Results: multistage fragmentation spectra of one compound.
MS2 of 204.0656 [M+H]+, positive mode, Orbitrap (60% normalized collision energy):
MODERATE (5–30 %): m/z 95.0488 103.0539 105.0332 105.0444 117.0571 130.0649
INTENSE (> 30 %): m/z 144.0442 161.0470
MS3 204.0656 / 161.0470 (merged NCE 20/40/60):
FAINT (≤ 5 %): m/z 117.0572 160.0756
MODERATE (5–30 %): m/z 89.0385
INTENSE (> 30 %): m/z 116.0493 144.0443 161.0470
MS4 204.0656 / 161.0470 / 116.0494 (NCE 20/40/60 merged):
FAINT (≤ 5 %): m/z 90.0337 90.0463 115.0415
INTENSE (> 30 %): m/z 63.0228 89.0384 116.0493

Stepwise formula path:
C11H10NO3+, minus C2H3O gives C9H7NO2+, minus CHO2 gives C8H6N+
Neutral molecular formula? C11H9NO3. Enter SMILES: O=C(O)Cc1cc(-c2ccccc2)on1.
